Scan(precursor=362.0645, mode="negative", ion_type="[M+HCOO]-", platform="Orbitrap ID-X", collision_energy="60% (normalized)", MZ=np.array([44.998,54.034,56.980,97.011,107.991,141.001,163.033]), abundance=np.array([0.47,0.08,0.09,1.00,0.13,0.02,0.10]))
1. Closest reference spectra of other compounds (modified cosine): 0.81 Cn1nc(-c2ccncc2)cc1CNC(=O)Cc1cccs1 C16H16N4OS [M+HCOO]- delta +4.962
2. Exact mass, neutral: 317.0657
3. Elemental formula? C15H15N3OS2
4. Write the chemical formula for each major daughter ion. 97.011 C5H5S-
5. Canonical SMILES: Cc1csc(C(=O)NCc2cc(-c3cccs3)nn2C)c1
